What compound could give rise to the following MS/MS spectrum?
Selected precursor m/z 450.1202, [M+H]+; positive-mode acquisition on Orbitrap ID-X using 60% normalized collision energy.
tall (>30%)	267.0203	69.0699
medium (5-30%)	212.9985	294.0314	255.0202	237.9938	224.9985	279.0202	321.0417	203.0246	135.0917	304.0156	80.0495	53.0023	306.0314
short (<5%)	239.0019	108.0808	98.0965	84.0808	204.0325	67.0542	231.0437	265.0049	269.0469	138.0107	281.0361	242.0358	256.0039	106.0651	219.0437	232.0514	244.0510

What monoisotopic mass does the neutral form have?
449.1134
Which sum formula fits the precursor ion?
C19H22Cl2N7O2+
Interpreted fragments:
321.0417 C13H11Cl2N6+, 255.0202 C10H9Cl2N4+, 237.9938 C10H6Cl2N3+, 135.0917 C8H11N2+, 108.0808 C7H10N+, 80.0495 C5H6N+, 69.0699 C5H9+, 53.0023 C3HO+
Assignment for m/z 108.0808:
C7H10N+
What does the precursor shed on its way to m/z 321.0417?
C6H11NO2
Give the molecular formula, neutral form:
C19H21Cl2N7O2
From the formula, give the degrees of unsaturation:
12
Moieties:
amide; aniline nitrogen; benzene ring; pyrazole; pyrimidine; aryl chloride
Molecule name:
JAK/HDAC-IN-1
Structure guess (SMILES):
O=C(CCCCCn1cc(Nc2ncc(Cl)c(Nc3ccc(Cl)cc3)n2)cn1)NO
